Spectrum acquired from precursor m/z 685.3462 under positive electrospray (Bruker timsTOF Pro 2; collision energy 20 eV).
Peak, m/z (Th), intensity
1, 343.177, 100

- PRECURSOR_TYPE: [2M+H]+
- Neutral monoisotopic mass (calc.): 342.1692
- What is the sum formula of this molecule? C18H22N4O3
